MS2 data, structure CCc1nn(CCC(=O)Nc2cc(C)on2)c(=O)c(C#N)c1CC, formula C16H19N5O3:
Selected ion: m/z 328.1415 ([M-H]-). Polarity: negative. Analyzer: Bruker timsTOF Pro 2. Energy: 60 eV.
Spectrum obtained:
**high** 78.0357,145.0407,176.0831
**mid** 65.9979 [C3NO-],69.0355,118.0297,149.0705 [C8H9N2O-],161.0580
**low** 92.0490,117.0443,118.0345,130.0229,132.0455,136.0554,177.0812,185.0478
